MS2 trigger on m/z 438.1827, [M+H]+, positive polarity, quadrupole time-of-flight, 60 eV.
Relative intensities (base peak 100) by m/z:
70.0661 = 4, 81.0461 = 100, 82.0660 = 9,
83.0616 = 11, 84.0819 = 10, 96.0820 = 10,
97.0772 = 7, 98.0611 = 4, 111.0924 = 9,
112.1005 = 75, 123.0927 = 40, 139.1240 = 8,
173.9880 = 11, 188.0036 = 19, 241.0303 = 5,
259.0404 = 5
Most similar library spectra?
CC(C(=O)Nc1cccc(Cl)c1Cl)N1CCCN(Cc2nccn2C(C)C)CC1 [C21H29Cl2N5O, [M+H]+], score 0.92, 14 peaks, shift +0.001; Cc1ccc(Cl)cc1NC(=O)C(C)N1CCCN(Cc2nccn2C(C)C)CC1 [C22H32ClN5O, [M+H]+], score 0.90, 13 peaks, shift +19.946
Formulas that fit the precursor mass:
C21H29Cl2N5O (+1.2 ppm), C19H27N5O5S (+4.9 ppm), C11H26ClF2N9O5 (+9.3 ppm); 173 CHNOPSFCl formulas within 10 ppm
Anyone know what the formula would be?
C21H29Cl2N5O
Which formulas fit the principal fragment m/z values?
188.0036 C8H8Cl2N+, 123.0927 C7H11N2+, 112.1005 C6H12N2+, 83.0616 C4H7N2+, 81.0461 C4H5N2+
Give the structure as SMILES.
n1(C(C)C)ccnc1CN1CCCN(C(C)C(=O)Nc2cc(Cl)ccc2Cl)CC1
